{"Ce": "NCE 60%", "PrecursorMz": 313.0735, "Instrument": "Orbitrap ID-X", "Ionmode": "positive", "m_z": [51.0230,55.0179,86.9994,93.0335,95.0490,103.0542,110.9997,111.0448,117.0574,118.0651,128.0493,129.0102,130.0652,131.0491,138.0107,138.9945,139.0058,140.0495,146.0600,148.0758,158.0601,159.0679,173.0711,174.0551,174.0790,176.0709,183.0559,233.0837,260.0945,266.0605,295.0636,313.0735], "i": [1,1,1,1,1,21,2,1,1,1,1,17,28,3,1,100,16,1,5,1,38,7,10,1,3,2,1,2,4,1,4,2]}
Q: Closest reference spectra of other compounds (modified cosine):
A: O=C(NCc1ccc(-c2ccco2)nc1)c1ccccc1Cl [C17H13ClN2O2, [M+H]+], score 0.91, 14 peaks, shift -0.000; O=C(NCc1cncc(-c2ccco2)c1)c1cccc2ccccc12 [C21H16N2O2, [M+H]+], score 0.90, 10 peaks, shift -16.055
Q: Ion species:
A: [M+H]+
Q: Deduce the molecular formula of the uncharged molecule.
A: C17H13ClN2O2
Q: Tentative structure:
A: O=C(NCc1cncc(-c2ccco2)c1)c1cccc(Cl)c1
